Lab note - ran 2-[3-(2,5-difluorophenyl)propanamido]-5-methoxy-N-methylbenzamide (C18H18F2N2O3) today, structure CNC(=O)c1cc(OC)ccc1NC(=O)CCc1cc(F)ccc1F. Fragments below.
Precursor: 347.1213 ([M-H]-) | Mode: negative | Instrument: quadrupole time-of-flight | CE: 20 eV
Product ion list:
347.1208:999 332.0970:111 329.1104:199 327.1145:149 314.0873:87 309.1053:73 283.1251:31 270.0932:38 268.1020:35 268.0783:111 203.0821:22 189.0657:38 179.0822:762 164.0587:157
CCS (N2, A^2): 192.0
